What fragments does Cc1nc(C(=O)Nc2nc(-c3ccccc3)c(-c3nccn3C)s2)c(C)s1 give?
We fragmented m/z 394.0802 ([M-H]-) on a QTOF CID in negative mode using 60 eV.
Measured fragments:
mass/charge	240.0600	112.0228	180.0232	96.9992	293.0869	239.0433	118.0403
norm. int.	100.0	65.3	39.1	32.5	26.4	26.2	20.8
assignment	C13H10N3S-	C5H6NS-	-	C4H3NS-	-	-	-
Collision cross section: 202.2
